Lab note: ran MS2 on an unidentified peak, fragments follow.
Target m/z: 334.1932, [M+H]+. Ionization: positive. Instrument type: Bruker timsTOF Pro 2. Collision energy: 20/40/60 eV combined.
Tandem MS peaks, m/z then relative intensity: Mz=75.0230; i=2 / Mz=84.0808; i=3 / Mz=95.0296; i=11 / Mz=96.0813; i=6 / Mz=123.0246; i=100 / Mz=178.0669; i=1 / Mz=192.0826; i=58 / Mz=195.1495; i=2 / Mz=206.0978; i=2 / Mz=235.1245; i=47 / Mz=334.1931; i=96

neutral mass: 333.1853
precursor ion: C18H25FN3O2+
fragments: 235.1245 C13H16FN2O+; 192.0826 C11H11FNO+; 123.0246 C7H4FO+
formula: C18H24FN3O2
groups: amide, tertiary amine, benzene ring, piperidine, pyrrolidine, aryl fluoride
smiles: O=C(NC1CCN(CC(=O)N2CCCC2)CC1)c1ccccc1F
